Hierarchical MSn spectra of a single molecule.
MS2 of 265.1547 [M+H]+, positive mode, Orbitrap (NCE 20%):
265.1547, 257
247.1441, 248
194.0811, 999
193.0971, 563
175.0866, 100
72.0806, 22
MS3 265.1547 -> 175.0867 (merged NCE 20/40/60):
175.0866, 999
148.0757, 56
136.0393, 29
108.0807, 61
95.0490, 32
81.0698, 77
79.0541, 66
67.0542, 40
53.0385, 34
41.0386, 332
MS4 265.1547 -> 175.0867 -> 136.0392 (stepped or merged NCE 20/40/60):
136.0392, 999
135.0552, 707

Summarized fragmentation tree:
C14H21N2O3+ -(C4H10O2)-> C10H11N2O+
Q: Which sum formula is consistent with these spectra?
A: C14H20N2O3
Q: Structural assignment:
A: c1c(C(=O)NC(C)(C)CO)c(=O)cc(C)n1C1CC1
